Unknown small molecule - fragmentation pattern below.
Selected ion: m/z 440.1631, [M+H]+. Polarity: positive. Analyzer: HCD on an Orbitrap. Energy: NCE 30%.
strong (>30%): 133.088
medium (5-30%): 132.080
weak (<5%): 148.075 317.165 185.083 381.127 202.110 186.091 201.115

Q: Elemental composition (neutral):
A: C23H25N3O4S
Q: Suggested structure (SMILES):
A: CCc1noc(NC(C)=O)c1-c1ccc(C)c(S(=O)(=O)N2CCCc3ccccc32)c1
Q: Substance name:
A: N-{3-ETHYL-4-[4-METHYL-3-(1,2,3,4-TETRAHYDROQUINOLINE-1-SULFONYL)PHENYL]-1,2-OXAZOL-5-YL}ACETAMIDE
